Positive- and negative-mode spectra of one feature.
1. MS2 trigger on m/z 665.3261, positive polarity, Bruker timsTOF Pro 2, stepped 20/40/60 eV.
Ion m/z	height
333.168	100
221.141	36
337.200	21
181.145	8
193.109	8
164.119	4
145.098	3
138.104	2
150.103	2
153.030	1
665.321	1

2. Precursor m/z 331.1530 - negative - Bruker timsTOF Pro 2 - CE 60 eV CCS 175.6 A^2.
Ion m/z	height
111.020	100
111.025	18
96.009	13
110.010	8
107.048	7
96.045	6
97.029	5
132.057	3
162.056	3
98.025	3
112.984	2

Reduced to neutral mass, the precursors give 332.1594 from 665.3261 as [2M+H]+; 332.1603 from 331.1530 as [M-H]-.
{"formula": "C15H20N6O3", "fragments": "from the [2M+H]+ precursor, 333.168 C15H21N6O3+; 221.141 C11H17N4O+; 193.109 C9H13N4O+; 181.145 C9H17N4+; 164.119 C9H14N3+", "smiles": "CC(NC(=O)Cn1[nH]c(=O)ccc1=O)c1nnc2n1CCCCC2"}
